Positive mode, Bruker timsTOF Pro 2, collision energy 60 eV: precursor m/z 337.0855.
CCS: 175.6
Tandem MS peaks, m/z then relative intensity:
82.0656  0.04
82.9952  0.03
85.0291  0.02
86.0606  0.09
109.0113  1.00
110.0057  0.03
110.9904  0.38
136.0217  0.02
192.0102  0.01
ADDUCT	[M+H]+
NEUTRAL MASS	336.0780
PRECURSOR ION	C15H17N2O5S+
FRAGMENTS	86.0606 C4H8NO+, 82.9952 C4H3S+, 82.0656 C5H8N+
FORMULA	C15H16N2O5S
RDBE	9
GROUPS	carboxylic acid; amide; morpholine; thiophene
SMILES	O=C(O)CC1CN(C(=O)Cc2coc(-c3cccs3)n2)CCO1
